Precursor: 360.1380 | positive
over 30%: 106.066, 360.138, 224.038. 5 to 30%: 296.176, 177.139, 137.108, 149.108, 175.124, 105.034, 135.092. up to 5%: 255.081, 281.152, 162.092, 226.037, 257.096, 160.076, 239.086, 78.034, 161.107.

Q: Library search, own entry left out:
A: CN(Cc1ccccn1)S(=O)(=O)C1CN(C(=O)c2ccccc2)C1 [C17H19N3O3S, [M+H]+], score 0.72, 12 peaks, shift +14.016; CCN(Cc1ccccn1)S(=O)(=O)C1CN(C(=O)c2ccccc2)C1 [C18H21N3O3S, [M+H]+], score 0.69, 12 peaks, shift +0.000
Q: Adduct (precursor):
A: [M+H]+
Q: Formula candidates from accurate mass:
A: C18H21N3O3S (+1.0 ppm), C12H22N7O2PS (+3.9 ppm), C13H25ClF2N3O2P (-9.4 ppm), C15H17N7O4 (-9.7 ppm); 79 CHNOPSFCl formulas within 10 ppm
Q: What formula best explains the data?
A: C18H21N3O3S
Q: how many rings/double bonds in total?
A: 10
Q: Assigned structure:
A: CC(c1ccccn1)N(C)S(=O)(=O)C1CN(C(=O)c2ccccc2)C1
Q: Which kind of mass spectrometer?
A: Bruker timsTOF Pro 2
Q: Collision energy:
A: 20 eV
Q: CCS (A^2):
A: 177.0
